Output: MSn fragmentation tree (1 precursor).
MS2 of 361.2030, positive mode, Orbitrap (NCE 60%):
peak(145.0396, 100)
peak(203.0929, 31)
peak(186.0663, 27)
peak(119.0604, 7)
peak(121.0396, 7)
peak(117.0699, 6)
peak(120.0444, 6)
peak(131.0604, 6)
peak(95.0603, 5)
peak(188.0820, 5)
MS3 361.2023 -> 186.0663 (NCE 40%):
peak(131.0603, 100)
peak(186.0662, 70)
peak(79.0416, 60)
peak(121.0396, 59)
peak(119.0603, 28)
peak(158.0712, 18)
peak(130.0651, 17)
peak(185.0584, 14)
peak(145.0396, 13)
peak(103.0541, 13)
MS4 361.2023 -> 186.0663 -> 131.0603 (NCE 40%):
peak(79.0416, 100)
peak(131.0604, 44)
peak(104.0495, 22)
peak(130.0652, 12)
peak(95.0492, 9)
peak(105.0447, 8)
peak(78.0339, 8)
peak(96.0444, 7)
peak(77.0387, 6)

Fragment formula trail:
C22H25N4O+ -(C12H17N)-> C10H8N3O+ -(C2HNO)-> C8H7N2+
ADDUCT: [M+H]+
FORMULA: C22H24N4O
SMILES: Cc1c(C(=O)NC(C)c2ccc3c(c2)CCCC3)cnn1-c1ccncc1
